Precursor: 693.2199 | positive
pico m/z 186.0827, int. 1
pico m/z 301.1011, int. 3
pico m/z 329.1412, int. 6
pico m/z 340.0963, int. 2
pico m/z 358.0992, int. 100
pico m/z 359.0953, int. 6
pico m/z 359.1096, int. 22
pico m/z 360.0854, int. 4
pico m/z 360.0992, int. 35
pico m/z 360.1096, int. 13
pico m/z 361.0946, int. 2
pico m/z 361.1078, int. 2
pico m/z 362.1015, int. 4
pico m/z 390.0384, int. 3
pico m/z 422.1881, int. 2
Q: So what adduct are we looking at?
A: [2M+Na]+
Q: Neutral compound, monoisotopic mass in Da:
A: 335.1149
Q: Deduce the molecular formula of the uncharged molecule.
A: C15H18ClN5O2
Q: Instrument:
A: Bruker timsTOF Pro 2
Q: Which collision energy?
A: 60 eV
Q: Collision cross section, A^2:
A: 250.1
